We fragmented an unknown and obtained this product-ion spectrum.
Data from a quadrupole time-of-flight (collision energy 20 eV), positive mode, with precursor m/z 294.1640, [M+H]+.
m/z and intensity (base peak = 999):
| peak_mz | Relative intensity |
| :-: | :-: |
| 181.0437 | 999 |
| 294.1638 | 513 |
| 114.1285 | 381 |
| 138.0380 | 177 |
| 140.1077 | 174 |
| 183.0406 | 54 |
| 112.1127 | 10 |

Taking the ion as [M+H]+, the neutral mass is 294.1640 - 1.0073 = 293.1567 Da.
Candidates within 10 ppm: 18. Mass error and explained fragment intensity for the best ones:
C15H23N3OS +1.8 ppm, 97%
C12H21F2N3O3 +5.5 ppm, 87%
C17H24ClNO +7.1 ppm, 87%
C8H20FN9S +7.1 ppm, 87%
Fragment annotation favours C15H23N3OS, with a +1.8 ppm error and RDBE of 6.
Sub-formulas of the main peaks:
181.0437 C8H9N2OS+, loss of C7H15N
140.1077 C8H14NO+, loss of C7H10N2S
138.0380 C7H8NS+, loss of C8H16N2O
114.1285 C7H16N+, loss of C8H8N2OS
Candidate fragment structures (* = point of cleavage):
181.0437 *C(=O)NCc1csc(C2CC2)n1
140.1077 *C(=O)N1CCCCCCC1
138.0380 *Cc1csc(C2CC2)n1
114.1285 *N1CCCCCCC1
Name: N-[(2-cyclopropyl-1,3-thiazol-4-yl)methyl]azocane-1-carboxamide; Formula: C15H23N3OS; SMILES: C1CCCCCN(C(=O)NCc2csc(C3CC3)n2)C1
